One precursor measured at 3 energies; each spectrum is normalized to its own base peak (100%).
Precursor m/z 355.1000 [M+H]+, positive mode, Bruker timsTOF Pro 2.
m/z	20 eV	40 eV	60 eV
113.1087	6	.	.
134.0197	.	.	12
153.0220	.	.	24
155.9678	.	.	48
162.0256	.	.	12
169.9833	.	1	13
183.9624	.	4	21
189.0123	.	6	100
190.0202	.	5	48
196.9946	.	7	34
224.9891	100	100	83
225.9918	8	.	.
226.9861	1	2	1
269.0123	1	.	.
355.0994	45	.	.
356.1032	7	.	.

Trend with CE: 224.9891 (C9H6ClN2OS+) dominant early, 189.0123 (C9H5N2OS+) dominant late.
Major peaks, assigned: 224.9891 C9H6ClN2OS+, 196.9946 C8H6ClN2S+, 189.0123 C9H5N2OS+
Anyone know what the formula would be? C15H19ClN4O2S
Predicted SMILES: Cn1cc(C(=O)N2CCN(CCO)CC2)c(-c2ccc(Cl)s2)n1
